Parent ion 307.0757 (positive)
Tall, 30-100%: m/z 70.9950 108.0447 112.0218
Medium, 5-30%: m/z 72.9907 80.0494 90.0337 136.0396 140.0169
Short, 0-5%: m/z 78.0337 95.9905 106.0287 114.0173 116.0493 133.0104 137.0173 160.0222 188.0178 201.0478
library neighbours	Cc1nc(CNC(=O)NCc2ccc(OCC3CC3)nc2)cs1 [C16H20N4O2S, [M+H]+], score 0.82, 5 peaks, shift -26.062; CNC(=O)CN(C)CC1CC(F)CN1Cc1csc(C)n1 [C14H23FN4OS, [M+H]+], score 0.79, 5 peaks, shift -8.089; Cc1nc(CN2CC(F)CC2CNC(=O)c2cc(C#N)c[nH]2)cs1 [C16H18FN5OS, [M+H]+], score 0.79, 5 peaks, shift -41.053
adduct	[M+H]+
formula	C14H14N2O4S
fragments	140.0169 C6H6NOS+; 136.0396 C7H6NO2+; 112.0218 C5H6NS+; 108.0447 C6H6NO+; 106.0287 C6H4NO+; 90.0337 C6H4N+; 80.0494 C5H6N+
groups	ester, amide, phenol, methoxy, benzene ring, thiazole
name	methyl 2-hydroxy-3-[2-(2-methyl-1,3-thiazol-4-yl)acetamido]benzoate
smiles	COC(=O)c1cccc(NC(=O)Cc2csc(C)n2)c1O
instrument	Bruker timsTOF Pro 2
collision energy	60 eV
ccs	171.9
